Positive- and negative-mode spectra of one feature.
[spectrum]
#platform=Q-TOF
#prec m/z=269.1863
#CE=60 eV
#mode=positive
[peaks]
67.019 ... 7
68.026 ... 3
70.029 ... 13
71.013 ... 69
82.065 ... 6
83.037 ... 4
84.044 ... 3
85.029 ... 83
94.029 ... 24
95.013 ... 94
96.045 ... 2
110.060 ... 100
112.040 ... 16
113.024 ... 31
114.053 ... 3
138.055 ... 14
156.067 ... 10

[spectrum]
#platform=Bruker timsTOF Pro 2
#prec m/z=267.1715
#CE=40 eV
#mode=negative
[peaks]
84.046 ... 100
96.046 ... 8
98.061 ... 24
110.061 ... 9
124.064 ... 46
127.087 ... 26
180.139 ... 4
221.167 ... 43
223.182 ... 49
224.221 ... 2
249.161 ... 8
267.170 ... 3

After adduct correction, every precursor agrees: 268.1790 from 269.1863 as [M+H]+, 268.1788 from 267.1715 as [M-H]-.
Predicted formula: C14H24N2O3
Major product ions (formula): from the [M+H]+ precursor, 113.024 C5H5O3+; 110.060 C6H8NO+; 95.013 C5H3O2+; 85.029 C4H5O2+; 71.013 C3H3O2+
Compound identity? rac-(1R,2R)-2-{[2-(cycloheptylamino)ethyl]carbamoyl}cyclopropane-1-carboxylic acid
Structural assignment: O=C(O)C1CC1C(=O)NCCNC1CCCCCC1
